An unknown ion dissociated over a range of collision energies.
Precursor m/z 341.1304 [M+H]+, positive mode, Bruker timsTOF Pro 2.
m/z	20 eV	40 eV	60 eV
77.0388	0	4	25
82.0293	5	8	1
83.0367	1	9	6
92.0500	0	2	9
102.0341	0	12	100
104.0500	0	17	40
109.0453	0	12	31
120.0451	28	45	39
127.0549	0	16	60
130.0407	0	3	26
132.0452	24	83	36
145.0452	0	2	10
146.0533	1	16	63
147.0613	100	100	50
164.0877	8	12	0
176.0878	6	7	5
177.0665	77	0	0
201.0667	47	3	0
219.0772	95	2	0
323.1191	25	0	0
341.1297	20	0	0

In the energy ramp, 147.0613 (C10H8F+) starts as the base peak and 102.0341 (C7H4N+) ends as it.
1. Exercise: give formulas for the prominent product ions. 323.1191 C19H16FN2O2+; 219.0772 C11H11N2O3+; 164.0877 C10H11FN+; 147.0613 C10H8F+; 146.0533 C10H7F+; 145.0452 C10H6F+; 130.0407 C9H6O+; 109.0453 C7H6F+
2. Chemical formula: C19H17FN2O3
3. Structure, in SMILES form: c1cccc(OCC(=O)N2CC(O)CC2c2cccc(F)c2)c1C#N
4. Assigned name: 2-{2-[2-(3-fluorophenyl)-4-hydroxypyrrolidin-1-yl]-2-oxoethoxy}benzonitrile
